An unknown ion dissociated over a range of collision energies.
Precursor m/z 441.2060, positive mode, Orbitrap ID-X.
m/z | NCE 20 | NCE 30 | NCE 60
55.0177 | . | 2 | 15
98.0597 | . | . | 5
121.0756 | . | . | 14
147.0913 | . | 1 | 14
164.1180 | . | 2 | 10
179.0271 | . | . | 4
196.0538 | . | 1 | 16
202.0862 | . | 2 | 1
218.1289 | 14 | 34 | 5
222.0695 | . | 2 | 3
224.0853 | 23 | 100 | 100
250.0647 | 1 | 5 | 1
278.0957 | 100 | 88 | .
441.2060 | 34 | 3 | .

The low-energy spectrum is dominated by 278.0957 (C13H16N3O2S+), the high-energy spectrum by 224.0853 (C10H14N3OS+).
Adduct: [M+H]+
Formula: C22H28N6O2S
Smiles: CCN(CC)c1nc2ccsc2c(=O)n1CCC(=O)N1CCN(c2ccccn2)CC1
